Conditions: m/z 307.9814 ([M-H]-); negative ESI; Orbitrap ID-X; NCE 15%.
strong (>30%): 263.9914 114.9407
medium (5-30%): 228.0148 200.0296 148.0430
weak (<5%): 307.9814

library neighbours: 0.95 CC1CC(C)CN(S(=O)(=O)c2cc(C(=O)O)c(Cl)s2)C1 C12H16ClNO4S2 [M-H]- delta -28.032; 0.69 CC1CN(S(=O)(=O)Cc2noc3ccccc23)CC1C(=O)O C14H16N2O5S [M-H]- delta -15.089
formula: C10H12ClNO4S2
smiles: c1c(S(=O)(=O)N2CCCCC2)sc(Cl)c1C(=O)O
